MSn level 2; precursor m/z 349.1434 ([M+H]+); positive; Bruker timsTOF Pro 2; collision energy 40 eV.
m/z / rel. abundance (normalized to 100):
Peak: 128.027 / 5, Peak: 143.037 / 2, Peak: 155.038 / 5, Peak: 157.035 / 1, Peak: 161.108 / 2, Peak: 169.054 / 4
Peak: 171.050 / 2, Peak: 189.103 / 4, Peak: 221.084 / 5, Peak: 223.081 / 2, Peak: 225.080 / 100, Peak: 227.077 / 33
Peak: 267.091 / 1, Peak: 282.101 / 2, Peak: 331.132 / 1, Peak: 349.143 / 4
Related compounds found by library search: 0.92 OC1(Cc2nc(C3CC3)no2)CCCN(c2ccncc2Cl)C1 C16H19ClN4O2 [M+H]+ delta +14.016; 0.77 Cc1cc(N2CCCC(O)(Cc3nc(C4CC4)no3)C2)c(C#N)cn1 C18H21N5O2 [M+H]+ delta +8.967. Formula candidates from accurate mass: C17H21ClN4O2 (+2.4 ppm), C12H19ClF2N8 (-8.1 ppm), C10H17F5N6O2 (+8.1 ppm); 81 CHNOPSFCl formulas within 10 ppm. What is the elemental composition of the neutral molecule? C17H21ClN4O2. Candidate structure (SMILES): Cc1nccc(N2CCCC(O)(Cc3nc(C4CC4)no3)C2)c1Cl.
